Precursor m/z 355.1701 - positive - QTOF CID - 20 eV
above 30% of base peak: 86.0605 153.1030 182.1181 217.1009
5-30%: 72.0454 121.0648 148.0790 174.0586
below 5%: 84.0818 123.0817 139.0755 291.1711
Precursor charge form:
[M+H]+
So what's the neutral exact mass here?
354.1613
Formulas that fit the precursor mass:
C14H25ClF2N4O2 (-1.7 ppm), C16H29Cl2FN2O (-3.6 ppm), C17H26N2O4S (+4.2 ppm); 61 CHNOPSFCl formulas within 10 ppm
Which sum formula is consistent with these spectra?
C17H26N2O4S
Which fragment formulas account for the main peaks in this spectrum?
182.1181 C10H16NO2+, 153.1030 C8H13N2O+, 86.0605 C4H8NO+
Anyone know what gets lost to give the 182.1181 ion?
C7H11NO2S
Predicted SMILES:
CCc1ccc(C2COCCN2C(=O)NCC2(S(C)=O)CCC2)o1
